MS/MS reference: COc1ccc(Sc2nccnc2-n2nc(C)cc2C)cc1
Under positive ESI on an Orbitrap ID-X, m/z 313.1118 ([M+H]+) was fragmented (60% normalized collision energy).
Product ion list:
**large (30-100%)** 205.0541	164.0274
**medium (5-30%)** 190.0305	188.0274	178.0431	172.0742	147.0788	146.0711	138.0118	137.0166	120.0553	111.0009	83.9901	68.0493	42.0338
**small (0-5%)** 123.0009
